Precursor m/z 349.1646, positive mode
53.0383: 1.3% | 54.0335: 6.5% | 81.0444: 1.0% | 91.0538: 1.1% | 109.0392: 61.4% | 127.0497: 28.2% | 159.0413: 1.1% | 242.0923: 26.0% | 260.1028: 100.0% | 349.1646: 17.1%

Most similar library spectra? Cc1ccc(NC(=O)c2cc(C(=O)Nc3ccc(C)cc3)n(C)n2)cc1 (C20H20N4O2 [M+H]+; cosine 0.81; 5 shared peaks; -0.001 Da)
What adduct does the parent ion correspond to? [M+H]+
Formula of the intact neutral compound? C20H20N4O2
Groups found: amide; benzene ring; pyrazole
Molecular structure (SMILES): Cc1ccccc1NC(=O)c1cc(C(=O)Nc2ccccc2C)n(C)n1
Instrument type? Orbitrap ID-X
Collision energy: merged NCE 20/30/60
